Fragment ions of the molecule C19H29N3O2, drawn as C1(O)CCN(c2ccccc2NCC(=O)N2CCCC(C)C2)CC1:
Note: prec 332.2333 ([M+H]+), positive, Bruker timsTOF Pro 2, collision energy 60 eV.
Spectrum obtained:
92.050 : 155
119.061 : 682
121.078 : 122
131.061 : 156
132.069 : 98
133.077 : 999
145.077 : 169
146.085 : 251
147.092 : 169
161.108 : 359
171.093 : 96
187.124 : 129
Collision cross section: 182.0
